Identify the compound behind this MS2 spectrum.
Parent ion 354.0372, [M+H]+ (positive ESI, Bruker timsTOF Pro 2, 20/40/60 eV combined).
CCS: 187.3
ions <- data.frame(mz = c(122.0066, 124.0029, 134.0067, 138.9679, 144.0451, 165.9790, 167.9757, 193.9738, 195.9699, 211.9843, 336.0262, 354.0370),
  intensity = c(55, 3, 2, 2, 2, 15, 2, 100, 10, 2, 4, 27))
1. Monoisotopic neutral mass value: 353.0293
2. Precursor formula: C17H12N3O2S2+
3. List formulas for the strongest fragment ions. 336.0262 C17H10N3OS2+; 193.9738 C8H4NOS2+; 165.9790 C7H4NS2+
4. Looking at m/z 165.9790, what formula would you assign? C7H4NS2+
5. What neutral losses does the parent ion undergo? H2O (water) to 336.0262
6. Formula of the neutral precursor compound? C17H11N3O2S2
7. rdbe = 14
8. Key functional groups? amide; benzene ring; thiophene; thiazole
9. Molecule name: N-[3-(1,3-oxazol-2-yl)phenyl]-2-(thiophen-2-yl)-1,3-thiazole-4-carboxamide
10. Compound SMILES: O=C(Nc1cccc(-c2ncco2)c1)c1csc(-c2cccs2)n1
